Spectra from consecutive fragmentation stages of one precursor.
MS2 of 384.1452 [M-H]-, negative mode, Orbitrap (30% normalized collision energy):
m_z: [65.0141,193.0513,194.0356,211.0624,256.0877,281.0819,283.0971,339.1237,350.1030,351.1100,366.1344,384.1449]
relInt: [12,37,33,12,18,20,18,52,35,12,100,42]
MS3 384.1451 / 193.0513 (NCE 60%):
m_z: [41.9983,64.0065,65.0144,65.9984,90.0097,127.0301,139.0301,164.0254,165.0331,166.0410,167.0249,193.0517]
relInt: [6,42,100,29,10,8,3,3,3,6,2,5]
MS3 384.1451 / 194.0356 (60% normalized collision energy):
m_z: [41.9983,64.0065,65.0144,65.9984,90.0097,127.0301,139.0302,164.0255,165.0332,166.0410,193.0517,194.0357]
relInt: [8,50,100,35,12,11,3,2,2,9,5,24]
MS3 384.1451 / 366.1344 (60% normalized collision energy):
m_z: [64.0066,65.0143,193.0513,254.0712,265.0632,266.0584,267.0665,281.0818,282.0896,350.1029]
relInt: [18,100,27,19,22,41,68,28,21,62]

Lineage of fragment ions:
C22H18N5O2-, minus C11H13NO2 gives C11H5N4-
C22H18N5O2-, minus C11H14N2O gives C11H4N3O-
C22H18N5O2-, minus H2O gives C22H16N5O-
{"formula": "C22H19N5O2", "smiles": "Cc1ccc(C(=O)NC2CC2)cc1-n1ncc(C(=O)c2cccc(C#N)c2)c1N", "name": "Acumapimod"}
